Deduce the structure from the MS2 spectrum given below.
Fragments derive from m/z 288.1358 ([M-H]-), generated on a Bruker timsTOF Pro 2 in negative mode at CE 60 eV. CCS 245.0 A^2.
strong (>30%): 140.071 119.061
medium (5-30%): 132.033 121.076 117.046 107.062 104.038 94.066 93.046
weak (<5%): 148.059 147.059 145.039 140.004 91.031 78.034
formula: C15H19N3O3
smiles: Cc1nccc(CCC(=O)NC2CC(C(=O)O)C3CC23)n1
